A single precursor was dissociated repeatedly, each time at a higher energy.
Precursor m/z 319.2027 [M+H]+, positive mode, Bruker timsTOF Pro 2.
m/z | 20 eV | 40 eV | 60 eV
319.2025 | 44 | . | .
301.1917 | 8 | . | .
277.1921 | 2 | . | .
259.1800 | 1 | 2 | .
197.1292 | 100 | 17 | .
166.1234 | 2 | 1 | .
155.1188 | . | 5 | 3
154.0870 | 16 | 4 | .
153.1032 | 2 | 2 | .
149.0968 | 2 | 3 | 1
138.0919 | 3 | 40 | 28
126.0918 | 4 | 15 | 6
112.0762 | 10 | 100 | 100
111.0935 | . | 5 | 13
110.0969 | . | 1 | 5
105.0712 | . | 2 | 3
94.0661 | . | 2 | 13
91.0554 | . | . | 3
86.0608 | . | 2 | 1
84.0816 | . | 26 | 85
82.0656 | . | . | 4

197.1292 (C10H17N2O2+) rules the low-energy spectrum, and 112.0762 (C6H10NO+) rules the high-energy one.
What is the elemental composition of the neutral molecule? C18H26N2O3. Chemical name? 1-acetyl-N-[2-(3,5-dimethylphenoxy)ethyl]piperidine-3-carboxamide. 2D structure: CC(=O)N1CCCC(C(=O)NCCOc2cc(C)cc(C)c2)C1.
